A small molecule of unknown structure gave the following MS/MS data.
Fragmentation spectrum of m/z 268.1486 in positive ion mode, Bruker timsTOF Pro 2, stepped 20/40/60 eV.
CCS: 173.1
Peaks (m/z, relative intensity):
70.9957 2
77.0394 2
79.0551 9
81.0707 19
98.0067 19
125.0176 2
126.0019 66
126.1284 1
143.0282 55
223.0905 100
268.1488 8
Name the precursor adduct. [M+H]+. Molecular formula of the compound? C13H21N3OS. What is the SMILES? Cc1cc(C(=O)NC2CCC(N(C)C)CC2)ns1.
